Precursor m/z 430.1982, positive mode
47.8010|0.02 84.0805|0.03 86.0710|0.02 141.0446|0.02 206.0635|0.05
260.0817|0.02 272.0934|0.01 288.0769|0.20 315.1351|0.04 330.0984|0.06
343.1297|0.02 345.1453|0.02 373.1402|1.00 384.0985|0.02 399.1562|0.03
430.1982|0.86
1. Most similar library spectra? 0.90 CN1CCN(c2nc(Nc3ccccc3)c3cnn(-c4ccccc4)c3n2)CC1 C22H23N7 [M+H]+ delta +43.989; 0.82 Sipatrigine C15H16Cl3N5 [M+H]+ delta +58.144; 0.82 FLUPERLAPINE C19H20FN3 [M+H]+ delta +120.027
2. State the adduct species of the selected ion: [M+H]+
3. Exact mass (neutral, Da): 429.1913
4. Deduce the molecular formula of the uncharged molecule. C23H23N7O2
5. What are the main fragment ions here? 399.1562 C22H19N6O2+; 373.1402 C20H17N6O2+; 330.0984 C18H12N5O2+; 315.1351 C18H15N6+
6. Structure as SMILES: CN1CCN(c2nc(Nc3ccc4c(c3)OCO4)c3cnn(-c4ccccc4)c3n2)CC1
7. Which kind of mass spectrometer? Orbitrap ID-X, MSn scans merged into one pseudo-MS2
8. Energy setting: stepped or merged NCE 20/40/45/60
